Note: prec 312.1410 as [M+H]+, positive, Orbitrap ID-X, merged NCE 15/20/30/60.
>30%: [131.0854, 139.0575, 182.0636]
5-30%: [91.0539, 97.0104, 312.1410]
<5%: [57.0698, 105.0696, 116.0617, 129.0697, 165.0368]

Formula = C19H21NOS
Groups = amide, benzene ring, thiophene
Smiles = O=C(NC1CCCc2ccccc21)c1csc2c1CCCC2
